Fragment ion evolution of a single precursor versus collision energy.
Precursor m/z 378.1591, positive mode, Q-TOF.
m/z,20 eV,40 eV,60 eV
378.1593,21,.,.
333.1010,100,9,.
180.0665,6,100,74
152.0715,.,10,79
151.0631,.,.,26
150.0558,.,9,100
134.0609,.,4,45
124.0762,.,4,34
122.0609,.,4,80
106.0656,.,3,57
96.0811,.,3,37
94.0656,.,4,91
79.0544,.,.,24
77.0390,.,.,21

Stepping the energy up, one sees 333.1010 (C17H18ClN2O3+) lose its lead to 150.0558 (C8H8NO2+).
Adduct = [M+H]+
Formula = C19H24ClN3O3
Smiles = C(=O)(NCC(c1ccc(Cl)cc1)N(C)C)c1coc(C2CCOCC2)n1
